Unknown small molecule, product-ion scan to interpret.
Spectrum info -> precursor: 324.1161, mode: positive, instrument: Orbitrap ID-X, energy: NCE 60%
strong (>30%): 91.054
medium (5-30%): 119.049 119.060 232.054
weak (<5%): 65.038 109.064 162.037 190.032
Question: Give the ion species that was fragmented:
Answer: [M+H]+
Question: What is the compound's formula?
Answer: C18H17N3OS
Question: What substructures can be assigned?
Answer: ketone, benzene ring, thiazole
Question: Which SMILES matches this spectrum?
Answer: Cc1ccc(C(=O)c2sc(NCc3ccccc3)nc2N)cc1
